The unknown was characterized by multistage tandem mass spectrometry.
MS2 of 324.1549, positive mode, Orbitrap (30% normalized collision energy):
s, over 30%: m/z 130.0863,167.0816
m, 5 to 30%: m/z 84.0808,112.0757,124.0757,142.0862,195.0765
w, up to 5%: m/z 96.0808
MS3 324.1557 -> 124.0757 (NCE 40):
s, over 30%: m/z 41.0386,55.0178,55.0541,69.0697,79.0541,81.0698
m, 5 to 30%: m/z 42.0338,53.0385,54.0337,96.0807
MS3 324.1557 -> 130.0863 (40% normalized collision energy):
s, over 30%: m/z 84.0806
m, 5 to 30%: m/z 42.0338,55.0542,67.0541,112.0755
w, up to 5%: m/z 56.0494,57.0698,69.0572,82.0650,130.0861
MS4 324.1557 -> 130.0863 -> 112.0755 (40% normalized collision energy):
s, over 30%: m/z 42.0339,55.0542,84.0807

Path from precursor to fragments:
C15H22N3O5+ -(C8H12N2O4)-> C7H10NO+
C15H22N3O5+ -(C9H10N2O3)-> C6H12NO2+ -(H2O)-> C6H10NO+
{"adduct": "[M+H]+", "formula": "C15H21N3O5", "smiles": "CC1(C(=O)O)CCN(C(=O)C2CCC3(CC2)NC(=O)NC3=O)C1"}
